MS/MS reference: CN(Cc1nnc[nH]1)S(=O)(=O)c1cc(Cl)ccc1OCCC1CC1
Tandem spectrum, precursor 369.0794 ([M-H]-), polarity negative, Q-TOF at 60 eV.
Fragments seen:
strong (>30%): 125.988 126.996 [C6H4ClO-] 141.982 219.985 [C7H7ClNO3S-]
medium (5-30%): 124.979 [C6H2ClO-] 140.998 189.950 190.958 [C6H4ClO3S-]
weak (<5%): 156.022 174.962 [C6H4ClO2S-]
